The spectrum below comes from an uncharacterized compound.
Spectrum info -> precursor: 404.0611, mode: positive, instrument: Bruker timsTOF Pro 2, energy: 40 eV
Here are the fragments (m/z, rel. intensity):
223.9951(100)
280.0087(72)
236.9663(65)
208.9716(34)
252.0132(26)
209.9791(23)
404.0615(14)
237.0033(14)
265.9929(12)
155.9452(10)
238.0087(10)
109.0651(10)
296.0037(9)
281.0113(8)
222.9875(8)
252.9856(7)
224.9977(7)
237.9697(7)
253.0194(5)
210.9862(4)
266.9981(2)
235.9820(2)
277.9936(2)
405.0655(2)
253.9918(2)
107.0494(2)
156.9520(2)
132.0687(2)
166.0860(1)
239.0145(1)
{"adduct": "[M+H]+", "formula": "C18H18BrN3O3", "smiles": "Cc1ccc(C2COCCN2C(=O)c2c(C)nc3ccc(Br)cn23)o1", "name": "4-{6-bromo-2-methylimidazo[1,2-a]pyridine-3-carbonyl}-3-(5-methylfuran-2-yl)morpholine"}
